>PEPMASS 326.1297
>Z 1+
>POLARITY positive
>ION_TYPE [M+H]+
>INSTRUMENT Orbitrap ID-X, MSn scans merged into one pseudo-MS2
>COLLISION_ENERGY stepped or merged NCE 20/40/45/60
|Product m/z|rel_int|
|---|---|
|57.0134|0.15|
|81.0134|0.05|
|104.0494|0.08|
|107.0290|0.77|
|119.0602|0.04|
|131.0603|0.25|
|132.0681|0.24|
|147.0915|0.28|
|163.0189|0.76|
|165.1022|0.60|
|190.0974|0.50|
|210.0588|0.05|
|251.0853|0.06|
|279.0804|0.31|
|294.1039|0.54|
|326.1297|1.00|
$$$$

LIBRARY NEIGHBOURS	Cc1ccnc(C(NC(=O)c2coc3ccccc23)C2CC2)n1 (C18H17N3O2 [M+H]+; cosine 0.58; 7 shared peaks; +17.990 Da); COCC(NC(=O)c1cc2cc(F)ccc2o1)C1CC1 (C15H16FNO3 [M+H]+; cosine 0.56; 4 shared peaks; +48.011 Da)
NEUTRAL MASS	325.1227
FORMULA	C18H16FN3O2
FRAGMENTS	294.1039 C17H13FN3O+; 163.0189 C9H4FO2+; 107.0290 C7H4F+
SMILES	c1(F)ccc2oc(C(=O)Nc3nc(CC)cc(C4CC4)n3)cc2c1
